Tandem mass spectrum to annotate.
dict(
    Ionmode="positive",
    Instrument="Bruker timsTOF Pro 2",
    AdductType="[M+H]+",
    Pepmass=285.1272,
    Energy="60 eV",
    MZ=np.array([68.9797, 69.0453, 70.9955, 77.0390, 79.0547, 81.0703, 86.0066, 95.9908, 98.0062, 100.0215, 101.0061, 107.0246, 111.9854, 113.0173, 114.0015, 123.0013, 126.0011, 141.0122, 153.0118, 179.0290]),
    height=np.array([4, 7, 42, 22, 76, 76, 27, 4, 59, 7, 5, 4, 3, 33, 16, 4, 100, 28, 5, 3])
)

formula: C13H20N2O3S
smiles: COCc1ncsc1C(=O)NC1CCCCC1OC
